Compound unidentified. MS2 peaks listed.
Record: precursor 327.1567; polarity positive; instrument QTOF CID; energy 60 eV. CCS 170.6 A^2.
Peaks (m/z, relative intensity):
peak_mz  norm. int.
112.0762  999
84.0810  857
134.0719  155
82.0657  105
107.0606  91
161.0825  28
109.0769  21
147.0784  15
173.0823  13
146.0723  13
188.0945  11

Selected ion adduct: [M+H]+
Determine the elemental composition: C16H18N6O2
Annotated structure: Cc1cc(C)n2ncc(-c3noc(C4CCCC(=O)N4C)n3)c2n1
Compound: 6-(3-{5,7-dimethylpyrazolo[1,5-a]pyrimidin-3-yl}-1,2,4-oxadiazol-5-yl)-1-methylpiperidin-2-one
